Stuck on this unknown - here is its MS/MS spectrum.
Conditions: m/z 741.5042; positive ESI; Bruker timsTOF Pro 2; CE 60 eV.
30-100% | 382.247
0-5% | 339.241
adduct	[2M+Na]+
precursor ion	C42H66N6NaO4+
fragments	382.247 C21H33N3NaO2+
formula	C21H33N3O2
rdbe	7
groups	amide; urea; benzene ring; piperidine
smiles	Cc1cc(C(C)(C)C)cc(C)c1CCNC(=O)C1CCN(C(N)=O)CC1
